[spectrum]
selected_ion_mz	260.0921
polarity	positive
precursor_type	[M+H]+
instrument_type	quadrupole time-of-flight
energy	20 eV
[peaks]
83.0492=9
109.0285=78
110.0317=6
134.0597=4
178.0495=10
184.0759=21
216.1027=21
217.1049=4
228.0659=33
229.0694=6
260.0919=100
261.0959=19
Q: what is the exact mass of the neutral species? 259.0845. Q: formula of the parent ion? C14H14NO4+. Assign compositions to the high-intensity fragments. 228.0659 C13H10NO3+; 184.0759 C12H10NO+; 109.0285 C6H5O2+. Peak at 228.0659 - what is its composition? C13H10NO3+. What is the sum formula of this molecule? C14H13NO4. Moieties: ester; amide; methoxy; benzene ring; furan. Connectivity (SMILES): COC(=O)c1ccc(NC(=O)c2ccc(C)o2)cc1.
